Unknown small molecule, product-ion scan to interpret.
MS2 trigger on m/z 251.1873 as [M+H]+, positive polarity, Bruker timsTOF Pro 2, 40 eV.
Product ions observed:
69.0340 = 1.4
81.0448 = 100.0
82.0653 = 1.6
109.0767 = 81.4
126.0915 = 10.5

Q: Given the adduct [M+H]+, what is the neutral mass? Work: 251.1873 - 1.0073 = 250.1800 Da.
Only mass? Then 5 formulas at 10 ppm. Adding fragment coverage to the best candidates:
C10H23FN4O2 -1.9 ppm, 42%
C13H22N4O +2.6 ppm, 100%
C11H27N2O2P -4.0 ppm, 0%
C12H26O5 +8.0 ppm, 0%
Formula C13H22N4O matches the most product ion signal (+2.6 ppm, 5 rings plus double bonds).
So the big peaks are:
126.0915 C7H12NO+, loss of C6H11N3
109.0767 C6H9N2+, loss of C7H14N2O
81.0448 C4H5N2+, loss of C9H18N2O
Verdict: CCn1nccc1CNC(C)CN1CCCC1=O (formula C13H22N4O).
